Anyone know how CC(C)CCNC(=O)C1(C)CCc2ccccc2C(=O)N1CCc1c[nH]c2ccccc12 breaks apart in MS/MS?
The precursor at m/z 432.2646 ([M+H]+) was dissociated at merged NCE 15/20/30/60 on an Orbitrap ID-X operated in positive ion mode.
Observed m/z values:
117.0695 4 C9H9+
143.0728 2 C10H9N+
144.0807 100 C10H10N+
174.0915 6 C11H12NO+
289.1922 12 C17H25N2O2+
432.2657 8 C27H34N3O2+
